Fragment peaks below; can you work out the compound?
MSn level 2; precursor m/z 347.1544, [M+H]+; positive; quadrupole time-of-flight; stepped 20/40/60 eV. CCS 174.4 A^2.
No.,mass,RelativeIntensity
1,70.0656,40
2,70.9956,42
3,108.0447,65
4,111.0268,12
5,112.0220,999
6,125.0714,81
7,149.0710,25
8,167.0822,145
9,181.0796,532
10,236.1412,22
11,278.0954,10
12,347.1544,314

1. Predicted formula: C17H22N4O2S
2. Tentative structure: O(c1ccnc(CNC(C)=O)c1)C1CCN(Cc2cnc(C)s2)C1
